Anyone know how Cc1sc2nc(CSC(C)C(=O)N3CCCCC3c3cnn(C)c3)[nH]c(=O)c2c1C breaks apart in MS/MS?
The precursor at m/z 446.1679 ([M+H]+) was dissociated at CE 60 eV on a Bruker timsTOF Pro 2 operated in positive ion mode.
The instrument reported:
# dominant, > 30 %
166.033, 193.044 [C9H9N2OS+]
# intermediate, 5–30 %
95.062, 149.108 [C9H13N2+], 154.033, 178.034 [C9H8NOS+], 195.060 [C9H11N2OS+], 225.016 [C9H9N2OS2+]
CCS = 208.0
